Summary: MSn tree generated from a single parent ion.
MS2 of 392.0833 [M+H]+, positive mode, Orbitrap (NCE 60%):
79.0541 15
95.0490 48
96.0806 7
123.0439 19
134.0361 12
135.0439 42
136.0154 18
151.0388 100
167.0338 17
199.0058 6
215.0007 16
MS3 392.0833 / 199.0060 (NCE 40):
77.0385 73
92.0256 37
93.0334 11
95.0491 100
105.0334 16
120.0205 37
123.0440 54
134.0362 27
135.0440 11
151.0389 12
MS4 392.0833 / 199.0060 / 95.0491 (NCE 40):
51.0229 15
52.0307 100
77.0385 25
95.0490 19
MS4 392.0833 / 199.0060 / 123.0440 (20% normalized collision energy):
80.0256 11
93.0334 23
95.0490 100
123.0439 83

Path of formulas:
C15H22NO7S2+, minus C7H15NO3S gives C8H7O4S+, minus C2O3S gives C6H7O+
C15H22NO7S2+, minus C7H15NO3S gives C8H7O4S+, minus CO2S gives C7H7O2+
FORMULA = C15H21NO7S2
SMILES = COc1ccc(S(=O)(=O)N2CCCC(S(C)(=O)=O)CC2)cc1C(=O)O
